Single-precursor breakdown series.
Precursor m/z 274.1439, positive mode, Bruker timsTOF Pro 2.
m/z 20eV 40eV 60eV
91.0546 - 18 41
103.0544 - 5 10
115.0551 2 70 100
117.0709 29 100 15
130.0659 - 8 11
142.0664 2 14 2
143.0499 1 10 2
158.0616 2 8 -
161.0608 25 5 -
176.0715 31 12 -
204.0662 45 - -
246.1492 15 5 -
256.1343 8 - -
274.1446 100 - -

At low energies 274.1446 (C16H20NO3+) dominates the spectrum; 115.0551 (C9H7+) does so at high energies.
Adduct: [M+H]+
Fragments: 246.1492 C15H20NO2+; 204.0662 C11H10NO3+; 176.0715 C10H10NO2+; 161.0608 C10H9O2+; 143.0499 C10H7O+; 142.0664 C10H8N+; 130.0659 C9H8N+; 117.0709 C9H9+
Formula: C16H19NO3
Smiles: CCC1(C(=O)N2CCc3c(cccc3C(=O)O)C2)CC1
